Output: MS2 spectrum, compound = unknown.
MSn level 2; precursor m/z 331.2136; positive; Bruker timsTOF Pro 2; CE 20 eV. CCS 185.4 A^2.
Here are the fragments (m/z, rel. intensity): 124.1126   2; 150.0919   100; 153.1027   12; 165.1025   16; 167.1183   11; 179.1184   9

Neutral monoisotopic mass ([M+H]+): 331.2136 - 1.0073 = 330.2063 Da
Mass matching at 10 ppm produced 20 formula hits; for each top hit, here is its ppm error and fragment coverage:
C15H27FN4O3 -1.2 ppm, 100%
C18H26N4O2 +2.3 ppm, 100%
C16H31N2O3P -2.7 ppm, 100%
Fragment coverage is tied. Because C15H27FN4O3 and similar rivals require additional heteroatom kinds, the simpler C18H26N4O2 is chosen (+2.3 ppm; RDBE 8).
Given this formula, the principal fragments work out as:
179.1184 C10H15N2O+, loss of C8H12N2O
167.1183 C9H15N2O+, loss of C9H12N2O
165.1025 C9H13N2O+, loss of C9H14N2O
153.1027 C8H13N2O+, loss of C10H14N2O
150.0919 C9H12NO+, loss of C9H15N3O
Interpreted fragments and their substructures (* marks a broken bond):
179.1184 *CNC(=O)c1cc(C)n(CC)c1C
153.1027 *C1CCOC1c1cnn(C)c1
150.0919 *C(=O)c1cc(C)n(CC)c1C
Hence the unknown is CCn1c(C)cc(C(=O)NCC2CCOC2c2cnn(C)c2)c1C, corresponding to C18H26N4O2.
